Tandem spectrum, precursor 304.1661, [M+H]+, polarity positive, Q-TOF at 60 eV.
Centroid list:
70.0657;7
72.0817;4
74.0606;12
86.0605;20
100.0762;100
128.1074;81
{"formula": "C16H21N3O3", "smiles": "CCC1COCCN1Cc1nnc(-c2ccccc2OC)o1", "name": "3-ethyl-4-{[5-(2-methoxyphenyl)-1,3,4-oxadiazol-2-yl]methyl}morpholine"}
